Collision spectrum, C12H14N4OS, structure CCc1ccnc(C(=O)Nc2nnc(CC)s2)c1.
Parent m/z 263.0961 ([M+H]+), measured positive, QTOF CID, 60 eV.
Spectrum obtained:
+++ (30-100%): m/z 77.039 [C6H5+], 79.055, 106.066 [C7H8N+]
++ (5-30%): m/z 93.058 [C6H7N+]
+ (0-5%): m/z 66.047, 78.034 [C5H4N+], 124.077
Ion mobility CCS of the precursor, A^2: 160.3
